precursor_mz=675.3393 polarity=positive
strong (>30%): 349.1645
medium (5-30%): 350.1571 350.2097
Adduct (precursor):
[2M+Na]+
Identify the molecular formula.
C18H22N4O2
Instrument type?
Bruker timsTOF Pro 2
Energy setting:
60 eV
CCS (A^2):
257.5
